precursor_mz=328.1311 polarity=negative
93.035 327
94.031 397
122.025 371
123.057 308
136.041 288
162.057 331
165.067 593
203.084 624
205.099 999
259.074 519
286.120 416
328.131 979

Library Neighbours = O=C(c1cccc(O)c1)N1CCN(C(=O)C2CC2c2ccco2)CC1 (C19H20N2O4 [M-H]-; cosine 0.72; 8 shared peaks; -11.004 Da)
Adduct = [M-H]-
Formula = C17H19N3O4
Fragments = 286.120 C15H16N3O3-; 205.099 C11H13N2O2-; 203.084 C11H11N2O2-; 165.067 C8H9N2O2-; 94.031 C5H4NO-
Smiles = Cc1cc(CC(=O)N2CCN(C(=O)c3cccc(O)c3)CC2)no1
Instrument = Bruker timsTOF Pro 2
Collision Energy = stepped 20/40/60 eV
Ccs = 178.0
